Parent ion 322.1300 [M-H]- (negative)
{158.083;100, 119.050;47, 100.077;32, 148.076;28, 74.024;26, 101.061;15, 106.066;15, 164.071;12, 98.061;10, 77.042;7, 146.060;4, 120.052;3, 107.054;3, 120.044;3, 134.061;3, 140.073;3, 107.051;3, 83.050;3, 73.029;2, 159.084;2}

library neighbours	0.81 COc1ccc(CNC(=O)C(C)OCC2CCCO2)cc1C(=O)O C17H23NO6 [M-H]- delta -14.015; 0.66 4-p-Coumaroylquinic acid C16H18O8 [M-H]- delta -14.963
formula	C16H21NO6
fragments	158.083 C7H12NO3-; 119.050 C8H7O-; 100.077 C5H10NO-
smiles	COc1ccc(CNC(=O)COCC2CCCO2)cc1C(=O)O
instrument	Bruker timsTOF Pro 2
collision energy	40 eV
ccs	174.2
